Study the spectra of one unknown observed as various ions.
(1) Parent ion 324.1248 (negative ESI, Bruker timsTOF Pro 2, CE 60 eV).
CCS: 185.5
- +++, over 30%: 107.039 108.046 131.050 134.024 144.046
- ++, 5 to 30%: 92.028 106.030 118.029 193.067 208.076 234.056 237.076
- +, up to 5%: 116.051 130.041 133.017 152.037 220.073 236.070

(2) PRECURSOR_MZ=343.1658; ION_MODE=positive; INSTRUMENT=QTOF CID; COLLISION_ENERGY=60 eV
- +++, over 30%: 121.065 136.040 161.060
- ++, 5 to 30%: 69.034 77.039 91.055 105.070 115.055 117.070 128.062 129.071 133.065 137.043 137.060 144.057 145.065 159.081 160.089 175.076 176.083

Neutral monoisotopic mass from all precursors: 325.1321 from 324.1248 as [M-H]-; 325.1320 from 343.1658 as [M+NH4]+.
1. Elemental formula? C19H19NO4
2. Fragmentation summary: from the [M+NH4]+ precursor, 161.060 C10H9O2+; 145.065 C10H9O+; 136.040 C7H6NO2+; 121.065 C8H9O+; 91.055 C7H7+
3. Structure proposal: CC(C)Oc1ccc(C(=O)O)cc1NC(=O)C1Cc2ccccc21
4. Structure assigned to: 3-{bicyclo[4.2.0]octa-1,3,5-triene-7-amido}-4-(propan-2-yloxy)benzoic acid
